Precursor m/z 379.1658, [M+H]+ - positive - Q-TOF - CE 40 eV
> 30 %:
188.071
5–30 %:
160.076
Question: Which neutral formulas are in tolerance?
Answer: C15H27F4O4P (+0.6 ppm), C22H22N2O4 (+1.5 ppm), C18H26F3O3P (+3.6 ppm), C18H28ClFO5 (-6.4 ppm), C13H29F2N2O4PS (+8.3 ppm); 103 CHNOPSFCl formulas within 10 ppm
Question: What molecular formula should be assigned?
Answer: C22H22N2O4
Question: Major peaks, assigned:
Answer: 188.071 C11H10NO2+, 160.076 C10H10NO+
Question: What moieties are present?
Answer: carboxylic acid; amide; lactam; benzene ring; pyrrolidine
Question: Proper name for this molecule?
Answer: (3S,4R)-1-[4-(2-oxopyrrolidin-1-yl)benzoyl]-4-phenylpyrrolidine-3-carboxylic acid
Question: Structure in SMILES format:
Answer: O=C(O)C1CN(C(=O)c2ccc(N3CCCC3=O)cc2)CC1c1ccccc1
